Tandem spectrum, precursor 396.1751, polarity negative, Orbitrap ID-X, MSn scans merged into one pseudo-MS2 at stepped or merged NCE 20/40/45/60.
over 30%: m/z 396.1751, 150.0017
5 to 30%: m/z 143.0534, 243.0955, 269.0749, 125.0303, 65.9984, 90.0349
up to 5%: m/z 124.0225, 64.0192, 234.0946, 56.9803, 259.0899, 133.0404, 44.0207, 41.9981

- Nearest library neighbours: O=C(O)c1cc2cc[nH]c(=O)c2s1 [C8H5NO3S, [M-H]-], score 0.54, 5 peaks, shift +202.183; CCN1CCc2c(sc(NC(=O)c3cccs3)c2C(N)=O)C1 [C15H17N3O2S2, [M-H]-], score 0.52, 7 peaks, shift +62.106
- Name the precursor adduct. [M-H]-
- Formula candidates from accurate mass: C22H27N3O2S (-0.1 ppm), C15H27N9S2 (-1.8 ppm), C13H27F4N3O6 (-3.1 ppm); 44 CHNOPSFCl formulas within 5 ppm
- Molecular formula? C22H27N3O2S
- Give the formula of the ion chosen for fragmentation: C22H26N3O2S-
- Connectivity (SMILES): c1cccc(CN2CCc3c(sc(NC(=O)C4CCCCC4)c3C(N)=O)C2)c1
